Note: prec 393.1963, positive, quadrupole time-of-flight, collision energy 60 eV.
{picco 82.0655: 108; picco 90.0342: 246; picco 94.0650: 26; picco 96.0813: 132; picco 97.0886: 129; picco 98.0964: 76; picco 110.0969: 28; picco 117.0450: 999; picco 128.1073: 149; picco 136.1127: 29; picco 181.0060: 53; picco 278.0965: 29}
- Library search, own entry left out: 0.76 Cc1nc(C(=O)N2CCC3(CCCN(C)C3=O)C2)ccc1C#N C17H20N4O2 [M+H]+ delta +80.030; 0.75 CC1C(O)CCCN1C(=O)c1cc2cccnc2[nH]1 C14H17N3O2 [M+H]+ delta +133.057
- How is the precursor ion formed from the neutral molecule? [M+H]+
- Formulas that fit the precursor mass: C19H28N4O3S (+2.1 ppm), C15H32Cl2F2N4O (-7.9 ppm), C19H31F2O4P (-9.6 ppm); 85 CHNOPSFCl formulas within 10 ppm
- Which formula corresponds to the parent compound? C19H28N4O3S
- Neutral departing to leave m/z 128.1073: C12H15N3O2S
- Enter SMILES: Cc1ncc(S(=O)(=O)N2CCC(CN3CC(C)OC(C)C3)CC2)cc1C#N
- Compound: 5-({4-[(2,6-dimethylmorpholin-4-yl)methyl]piperidin-1-yl}sulfonyl)-2-methylpyridine-3-carbonitrile
